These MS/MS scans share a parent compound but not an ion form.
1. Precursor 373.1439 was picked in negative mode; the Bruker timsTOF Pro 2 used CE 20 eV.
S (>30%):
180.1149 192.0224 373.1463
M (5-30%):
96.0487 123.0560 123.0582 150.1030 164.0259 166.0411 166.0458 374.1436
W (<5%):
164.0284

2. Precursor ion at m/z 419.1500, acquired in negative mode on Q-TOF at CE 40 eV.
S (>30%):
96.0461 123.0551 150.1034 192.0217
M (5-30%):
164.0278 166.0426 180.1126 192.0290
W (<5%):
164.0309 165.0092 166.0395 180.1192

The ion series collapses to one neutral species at 374.1512 from 373.1439 as [M-H]-; 374.1518 from 419.1500 as [M+HCOO]-.
Question: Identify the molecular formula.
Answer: C19H23ClN4O2
Question: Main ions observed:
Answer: from the [M+HCOO]- precursor, 192.0217 C10H7ClNO-, 164.0278 C9H7ClN-, 150.1034 C8H12N3-, 123.0551 C6H7N2O-, 96.0461 C5H6NO-
Question: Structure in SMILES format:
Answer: c1(Cl)ccc(C2CC2NC(=O)N2CCOC(C)(c3cnn(C)c3)C2)cc1
Question: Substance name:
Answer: N-[(1R,2S)-2-(4-chlorophenyl)cyclopropyl]-2-methyl-2-(1-methyl-1H-pyrazol-4-yl)morpholine-4-carboxamide
